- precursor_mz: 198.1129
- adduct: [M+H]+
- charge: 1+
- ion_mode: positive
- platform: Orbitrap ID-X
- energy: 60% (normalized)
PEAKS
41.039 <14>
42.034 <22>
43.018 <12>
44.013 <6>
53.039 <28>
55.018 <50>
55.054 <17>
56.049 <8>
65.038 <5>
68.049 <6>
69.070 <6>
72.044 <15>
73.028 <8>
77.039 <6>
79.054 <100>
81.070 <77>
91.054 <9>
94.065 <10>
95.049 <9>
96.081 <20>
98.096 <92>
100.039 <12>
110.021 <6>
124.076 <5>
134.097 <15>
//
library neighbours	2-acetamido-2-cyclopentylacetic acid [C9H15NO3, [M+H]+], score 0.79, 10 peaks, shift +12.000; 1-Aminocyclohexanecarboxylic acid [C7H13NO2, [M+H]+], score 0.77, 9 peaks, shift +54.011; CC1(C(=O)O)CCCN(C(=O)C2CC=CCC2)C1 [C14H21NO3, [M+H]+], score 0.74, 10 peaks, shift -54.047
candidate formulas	C10H15NO3 (+2.2 ppm), C8H17F2NS (+3.3 ppm), C7H16FNO4 (-3.6 ppm)
formula	C10H15NO3
fragments	134.097 C9H12N+; 98.096 C6H12N+; 96.081 C6H10N+; 55.054 C4H7+; 55.018 C3H3O+; 43.018 C2H3O+; 42.034 C2H4N+; 41.039 C3H5+
groups	carboxylic acid
smiles	CC(C)(C)c1cnc(CCC(=O)O)o1
